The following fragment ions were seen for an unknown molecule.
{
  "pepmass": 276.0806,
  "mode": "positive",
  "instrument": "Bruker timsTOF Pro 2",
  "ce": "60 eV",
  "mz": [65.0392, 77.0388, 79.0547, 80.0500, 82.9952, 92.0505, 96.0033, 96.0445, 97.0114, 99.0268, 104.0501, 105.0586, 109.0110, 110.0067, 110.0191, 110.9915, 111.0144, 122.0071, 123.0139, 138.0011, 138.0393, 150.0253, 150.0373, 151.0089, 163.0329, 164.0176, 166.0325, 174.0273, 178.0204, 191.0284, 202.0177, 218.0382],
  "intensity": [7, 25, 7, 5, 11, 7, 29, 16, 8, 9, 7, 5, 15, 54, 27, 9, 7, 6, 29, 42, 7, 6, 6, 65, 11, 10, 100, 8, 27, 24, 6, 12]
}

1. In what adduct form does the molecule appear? [M+H]+
2. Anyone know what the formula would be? C13H13N3O2S
3. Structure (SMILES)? CCc1cc2c(=O)[nH]c(Cc3cc(C)on3)nc2s1
